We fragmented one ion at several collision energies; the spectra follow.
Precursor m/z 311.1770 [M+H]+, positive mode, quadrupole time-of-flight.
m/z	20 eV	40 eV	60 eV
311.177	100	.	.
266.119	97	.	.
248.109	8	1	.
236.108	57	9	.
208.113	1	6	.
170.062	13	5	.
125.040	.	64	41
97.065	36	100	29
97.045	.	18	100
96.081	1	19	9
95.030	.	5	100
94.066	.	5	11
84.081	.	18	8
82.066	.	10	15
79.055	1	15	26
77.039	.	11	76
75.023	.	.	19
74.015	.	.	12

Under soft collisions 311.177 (C16H24FN2O3+) leads; under hard collisions 97.045 (C6H6F+) leads.
Fragments	266.119 C14H17FNO3+; 236.108 C13H15FNO2+; 170.062 C8H9FNO2+; 125.040 C7H6FO+; 97.065 C6H9O+; 97.045 C6H6F+; 96.081 C6H10N+; 95.030 C6H4F+
Formula	C16H23FN2O3
Smiles	c1ccc(OCC(=O)NCC2(N(C)C)CCOCC2)c(F)c1
